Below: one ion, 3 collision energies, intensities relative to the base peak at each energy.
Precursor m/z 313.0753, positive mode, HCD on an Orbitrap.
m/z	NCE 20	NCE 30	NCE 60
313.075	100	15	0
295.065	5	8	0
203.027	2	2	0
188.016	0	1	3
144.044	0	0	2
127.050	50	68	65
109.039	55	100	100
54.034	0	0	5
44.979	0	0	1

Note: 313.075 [C15H13N4O2S+] is the top peak at low CE, replaced by 109.039 [C5H5N2O+] once the energy is high.
Q: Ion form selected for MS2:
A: [M+H]+
Q: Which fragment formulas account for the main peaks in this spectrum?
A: 109.039 C5H5N2O+
Q: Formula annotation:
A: C15H12N4O2S
Q: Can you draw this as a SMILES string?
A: n1(C)ccc(C(=O)Nc2nc3c(s2)COc2ccccc2-3)n1
